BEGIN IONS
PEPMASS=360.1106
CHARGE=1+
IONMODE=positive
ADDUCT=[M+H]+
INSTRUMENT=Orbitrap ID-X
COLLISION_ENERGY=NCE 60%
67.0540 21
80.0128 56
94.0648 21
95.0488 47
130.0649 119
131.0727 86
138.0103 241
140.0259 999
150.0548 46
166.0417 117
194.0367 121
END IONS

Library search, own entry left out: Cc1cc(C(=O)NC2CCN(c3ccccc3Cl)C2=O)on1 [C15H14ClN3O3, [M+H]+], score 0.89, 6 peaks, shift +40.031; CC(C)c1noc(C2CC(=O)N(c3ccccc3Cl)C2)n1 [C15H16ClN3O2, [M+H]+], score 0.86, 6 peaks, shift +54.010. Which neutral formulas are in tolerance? C18H18ClN3O3 (-1.0 ppm), C14H22ClF3NO2P (+1.2 ppm), C12H19F2NO9 (+1.5 ppm), C13H27Cl2N3S2 (+2.7 ppm), C12H22FNO8S (-4.7 ppm); 44 CHNOPSFCl formulas within 5 ppm. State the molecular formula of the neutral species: C18H18ClN3O3. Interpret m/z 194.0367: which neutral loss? C8H10N2O2. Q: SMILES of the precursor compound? O=C(NC1CCN(c2ccccc2Cl)C1=O)c1onc2c1CCCC2.
